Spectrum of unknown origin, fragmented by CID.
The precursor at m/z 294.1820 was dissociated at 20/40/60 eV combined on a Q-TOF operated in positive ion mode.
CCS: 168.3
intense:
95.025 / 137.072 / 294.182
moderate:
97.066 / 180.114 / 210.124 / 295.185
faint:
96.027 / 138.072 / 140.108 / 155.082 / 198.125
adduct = [M+H]+
precursor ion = C15H24N3O3+
formula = C15H23N3O3
rdbe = 6
smiles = CC(C)n1cnc(C(=O)N2CCOC3(CCCOC3)C2)c1
